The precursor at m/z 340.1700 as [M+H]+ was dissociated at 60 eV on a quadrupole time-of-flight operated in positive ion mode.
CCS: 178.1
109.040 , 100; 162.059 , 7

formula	C16H25N3O3S
fragments	162.059 C6H12NO2S+, 109.040 C5H5N2O+
smiles	O=S1(=O)CC2CN(C(=O)c3cc(C)nn3C(CC)CC)CC2C1
